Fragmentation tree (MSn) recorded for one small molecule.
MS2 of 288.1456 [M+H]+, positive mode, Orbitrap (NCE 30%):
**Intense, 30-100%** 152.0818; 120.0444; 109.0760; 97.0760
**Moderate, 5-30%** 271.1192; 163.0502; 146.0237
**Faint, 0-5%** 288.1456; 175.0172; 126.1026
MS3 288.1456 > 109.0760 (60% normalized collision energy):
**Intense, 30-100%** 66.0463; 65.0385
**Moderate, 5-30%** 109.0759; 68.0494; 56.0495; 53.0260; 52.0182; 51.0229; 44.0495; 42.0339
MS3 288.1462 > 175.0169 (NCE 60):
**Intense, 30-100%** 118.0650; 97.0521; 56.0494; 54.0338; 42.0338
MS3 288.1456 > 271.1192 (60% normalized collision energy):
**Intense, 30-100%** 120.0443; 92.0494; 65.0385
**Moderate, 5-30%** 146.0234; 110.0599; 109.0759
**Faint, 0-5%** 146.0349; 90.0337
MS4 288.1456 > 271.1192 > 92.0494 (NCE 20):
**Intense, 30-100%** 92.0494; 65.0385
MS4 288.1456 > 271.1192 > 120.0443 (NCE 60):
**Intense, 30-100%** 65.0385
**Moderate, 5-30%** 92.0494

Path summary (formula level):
C14H18N5O2+ -(C8H9N3O2)-> C6H9N2+
C14H18N5O2+ -(H3N)-> C14H15N4O2+ -(C8H9N3O2)-> C6H6N+
C14H18N5O2+ -(H3N)-> C14H15N4O2+ -(C7H9N3O)-> C7H6NO+
Question: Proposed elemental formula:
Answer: C14H17N5O2
Question: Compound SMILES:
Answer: Cc1cc(CNC(=O)Nc2ccc(C(N)=O)cc2)n(C)n1
